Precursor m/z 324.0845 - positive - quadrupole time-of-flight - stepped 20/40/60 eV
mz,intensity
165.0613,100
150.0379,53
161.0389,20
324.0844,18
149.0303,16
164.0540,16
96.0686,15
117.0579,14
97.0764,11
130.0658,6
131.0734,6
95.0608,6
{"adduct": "[M+H]+", "neutral_mass": "323.0762", "formula": "C14H17N3O2S2", "fragments": "165.0613 C9H11NS+, 164.0540 C9H10NS+, 150.0379 C8H8NS+, 149.0303 C8H7NS+, 96.0686 C5H8N2+", "groups": "aniline nitrogen; sulfonamide; thioether; benzene ring; pyrazole", "smiles": "Cc1n[nH]c(C)c1S(=O)(=O)N1c2ccccc2SCC1C", "name": "4-[(3,5-dimethyl-1H-pyrazol-4-yl)sulfonyl]-3-methyl-3,4-dihydro-2H-1,4-benzothiazine"}
